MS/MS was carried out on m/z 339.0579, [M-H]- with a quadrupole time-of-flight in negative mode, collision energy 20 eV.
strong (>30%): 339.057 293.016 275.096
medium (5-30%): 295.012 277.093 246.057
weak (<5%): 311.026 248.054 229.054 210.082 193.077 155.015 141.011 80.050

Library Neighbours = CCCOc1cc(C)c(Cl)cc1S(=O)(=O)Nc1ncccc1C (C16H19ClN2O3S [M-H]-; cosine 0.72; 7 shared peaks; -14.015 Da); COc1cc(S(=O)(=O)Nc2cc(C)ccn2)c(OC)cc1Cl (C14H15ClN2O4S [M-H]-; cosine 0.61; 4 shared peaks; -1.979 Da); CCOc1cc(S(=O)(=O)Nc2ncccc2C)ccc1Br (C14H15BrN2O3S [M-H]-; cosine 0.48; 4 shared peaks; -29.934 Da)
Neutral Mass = 340.0648
Formula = C15H17ClN2O3S
Neutral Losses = C2H6O (ethanol) to 293.016
Smiles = CCOc1cc(C)c(Cl)cc1S(=O)(=O)Nc1ncccc1C
